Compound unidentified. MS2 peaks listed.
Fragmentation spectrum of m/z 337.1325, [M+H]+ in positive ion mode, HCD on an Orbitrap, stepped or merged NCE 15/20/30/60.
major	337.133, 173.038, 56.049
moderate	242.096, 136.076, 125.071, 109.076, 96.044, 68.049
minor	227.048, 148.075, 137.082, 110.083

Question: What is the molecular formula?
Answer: C15H20N4O3S
Question: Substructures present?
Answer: sulfonamide; pyridine; pyrrolidine; pyrazole
Question: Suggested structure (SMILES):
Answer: Cc1nn(C)c(C)c1S(=O)(=O)N1CCC(Oc2ccccn2)C1
